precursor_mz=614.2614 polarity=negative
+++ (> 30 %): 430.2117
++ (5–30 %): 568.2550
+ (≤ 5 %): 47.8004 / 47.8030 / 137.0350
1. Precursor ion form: [M+HCOO]-
2. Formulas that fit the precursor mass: C32H35N5O5 (-1.1 ppm), C23H40F5NO9 (+1.5 ppm), C24H42ClF6N3OS (-1.6 ppm), C18H45Cl2N9O5S (-1.7 ppm); 185 CHNOPSFCl formulas within 5 ppm
3. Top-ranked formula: C32H35N5O5
4. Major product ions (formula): 568.2550 C32H34N5O5-; 430.2117 C26H28N3O3-; 137.0350 C6H5N2O2-
5. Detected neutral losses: CH2O2 (formic acid from the adduct) to 568.2550
6. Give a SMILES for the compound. COc1ccc(C2(CNC(=O)C(Cc3c[nH]c4ccccc34)NC(=O)Nc3ccc([N+](=O)[O-])cc3)CCCCC2)cc1
7. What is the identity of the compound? ML-18
8. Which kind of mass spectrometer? Orbitrap ID-X
9. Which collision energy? NCE 15
